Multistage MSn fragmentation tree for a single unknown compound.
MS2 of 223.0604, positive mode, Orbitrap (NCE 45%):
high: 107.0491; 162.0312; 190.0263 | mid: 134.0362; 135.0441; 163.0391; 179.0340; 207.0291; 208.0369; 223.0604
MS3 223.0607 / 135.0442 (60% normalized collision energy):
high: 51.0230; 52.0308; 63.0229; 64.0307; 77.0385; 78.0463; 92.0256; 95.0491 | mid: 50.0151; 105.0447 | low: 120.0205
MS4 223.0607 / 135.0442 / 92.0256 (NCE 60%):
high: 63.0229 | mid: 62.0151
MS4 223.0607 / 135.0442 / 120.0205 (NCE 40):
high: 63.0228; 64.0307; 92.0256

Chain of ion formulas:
C11H11O5+, minus C3H4O3 gives C8H7O2+, minus C2H3O gives C6H4O+
C11H11O5+, minus C3H4O3 gives C8H7O2+, minus CH3 gives C7H4O2+
Q: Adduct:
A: [M+H]+
Q: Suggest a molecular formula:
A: C11H10O5
Q: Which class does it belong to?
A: Phenylpropanoids and polyketides > Coumarins and derivatives > Hydroxycoumarins
Q: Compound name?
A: Isofraxidin
Q: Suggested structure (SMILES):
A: O(C)c1cc2ccc(=O)oc2c(OC)c1O
Q: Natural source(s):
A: Eleutherococcus senticosus, Artemisia minor and 26 more
